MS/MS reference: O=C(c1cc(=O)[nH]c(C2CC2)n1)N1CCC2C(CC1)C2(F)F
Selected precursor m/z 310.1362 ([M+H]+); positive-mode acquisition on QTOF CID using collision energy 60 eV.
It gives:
135.056 : 1.00 / 68.051 : 0.41 <C4H6N+> / 91.056 : 0.20 / 186.092 : 0.18 / 108.082 : 0.14 / 79.056 : 0.14 / 136.076 : 0.13 <C8H10NO+> / 80.051 : 0.11 / 96.082 : 0.09 <C6H10N+> / 94.066 : 0.07 / 107.061 : 0.07 / 125.036 : 0.06 <C5H5N2O2+>
CCS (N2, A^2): 173.7
